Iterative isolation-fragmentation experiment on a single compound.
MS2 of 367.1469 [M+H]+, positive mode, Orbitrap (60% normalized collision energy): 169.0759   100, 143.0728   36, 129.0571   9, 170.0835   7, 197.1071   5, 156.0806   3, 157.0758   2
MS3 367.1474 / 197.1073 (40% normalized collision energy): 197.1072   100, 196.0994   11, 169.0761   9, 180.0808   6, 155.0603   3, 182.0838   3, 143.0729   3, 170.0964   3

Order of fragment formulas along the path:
C21H23N2O2S+, minus C8H10O2S gives C13H13N2+
Question: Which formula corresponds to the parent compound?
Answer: C21H22N2O2S
Question: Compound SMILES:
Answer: Cc1ccc(S(=O)(=O)c2cnc3ccccc3c2N2CCCC2)cc1C
